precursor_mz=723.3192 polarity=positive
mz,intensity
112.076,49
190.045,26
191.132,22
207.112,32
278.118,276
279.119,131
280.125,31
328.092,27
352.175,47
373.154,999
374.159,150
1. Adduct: [2M+Na]+
2. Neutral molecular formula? C18H23FN2O4
3. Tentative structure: O(C)c1ccc(CC(=O)N2C(C(=O)N(C)C)CC3OCCC32)cc1F
4. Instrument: Bruker timsTOF Pro 2
5. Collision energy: 60 eV
6. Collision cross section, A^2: 242.7
